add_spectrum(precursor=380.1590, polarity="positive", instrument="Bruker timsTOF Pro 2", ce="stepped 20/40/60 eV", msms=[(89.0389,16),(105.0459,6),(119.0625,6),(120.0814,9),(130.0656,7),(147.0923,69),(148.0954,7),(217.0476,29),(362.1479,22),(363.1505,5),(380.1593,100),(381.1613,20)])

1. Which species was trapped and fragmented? [M+H]+
2. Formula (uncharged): C19H20F3N3O2
3. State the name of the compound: N-[5-(pyrrolidin-1-yl)pyridin-2-yl]-4-[(2,2,2-trifluoroethoxy)methyl]benzamide
4. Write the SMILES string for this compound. O=C(Nc1ccc(N2CCCC2)cn1)c1ccc(COCC(F)(F)F)cc1
